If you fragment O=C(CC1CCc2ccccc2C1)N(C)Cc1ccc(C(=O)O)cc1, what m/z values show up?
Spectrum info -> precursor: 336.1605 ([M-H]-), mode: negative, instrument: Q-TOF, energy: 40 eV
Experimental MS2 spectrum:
72.0464 | 69 C3H6NO-; 77.0410 | 12 C6H5-; 84.0457 | 3 C4H6NO-; 91.0527 | 3; 104.0478 | 3; 105.0712 | 19 C8H9-; 117.0337 | 4 C8H5O-; 119.0507 | 6 C8H7O-; 131.0366 | 15 C8H5NO-; 142.0656 | 3 C10H8N-; 146.0613 | 44 C9H8NO-; 162.0918 | 29 C10H12NO-; 171.0814 | 14 C12H11O-; 202.1242 | 100 C13H16NO-; 219.1185 | 3
CCS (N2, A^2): 192.5
